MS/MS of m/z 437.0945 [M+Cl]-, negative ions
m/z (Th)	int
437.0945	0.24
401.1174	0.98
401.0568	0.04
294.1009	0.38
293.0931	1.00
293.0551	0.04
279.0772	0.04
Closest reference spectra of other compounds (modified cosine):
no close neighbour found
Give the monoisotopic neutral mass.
402.1249
What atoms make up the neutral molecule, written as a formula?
C20H22N2O5S
Top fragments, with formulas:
401.1174 C20H21N2O5S-; 294.1009 C17H14N2O3-; 293.0931 C17H13N2O3-; 279.0772 C16H11N2O3-
What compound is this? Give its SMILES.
CCCS(=O)(=O)N1CCCc2ccc(NC(=O)c3ccc4c(c3)OCO4)cc21
MS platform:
Orbitrap ID-X
Energy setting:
merged NCE 15/20/60
